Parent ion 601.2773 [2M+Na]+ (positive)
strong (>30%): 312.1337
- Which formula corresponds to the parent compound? C15H19N3O3
- MS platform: Bruker timsTOF Pro 2
- Which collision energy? 20 eV
- Collision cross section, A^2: 233.9
